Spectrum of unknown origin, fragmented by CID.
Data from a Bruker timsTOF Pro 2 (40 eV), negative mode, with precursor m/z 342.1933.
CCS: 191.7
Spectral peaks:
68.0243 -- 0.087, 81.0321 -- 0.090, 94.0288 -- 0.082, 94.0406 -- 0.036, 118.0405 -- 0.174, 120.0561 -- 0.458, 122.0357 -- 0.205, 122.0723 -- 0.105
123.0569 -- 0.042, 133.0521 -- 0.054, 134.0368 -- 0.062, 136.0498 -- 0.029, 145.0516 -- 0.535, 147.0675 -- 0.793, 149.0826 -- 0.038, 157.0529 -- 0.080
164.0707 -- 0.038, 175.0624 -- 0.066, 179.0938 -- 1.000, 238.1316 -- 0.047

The [M-H]- assignment implies a neutral mass of 342.1933 + 1.0073 = 343.2006 Da.
Elemental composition C18H25N5O2 (-0.7 ppm, RDBE 9), picked from 27 formulas within 10 ppm.
Given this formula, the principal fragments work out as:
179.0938 C8H11N4O-, loss of C10H13NO
147.0675 C7H7N4-, loss of C11H17NO2
145.0516 C7H5N4-, loss of C11H19NO2
122.0723 C6H8N3-, loss of C12H16N2O2
122.0357 C5H4N3O-, loss of C13H20N2O
120.0561 C6H6N3-, loss of C12H18N2O2
118.0405 C6H4N3-, loss of C12H20N2O2
94.0288 C5H4NO-, loss of C13H20N4O
68.0243 C2H2N3-, loss of C16H22N2O2
Identification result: 2-[(2S,4R)-4-methoxy-2-(1H-1,2,4-triazol-5-yl)pyrrolidin-1-yl]-N-methyl-N-[(2-methylphenyl)methyl]acetamide (C18H25N5O2) with SMILES c1(CN(C)C(=O)CN2CC(OC)CC2c2ncn[nH]2)ccccc1C.
Note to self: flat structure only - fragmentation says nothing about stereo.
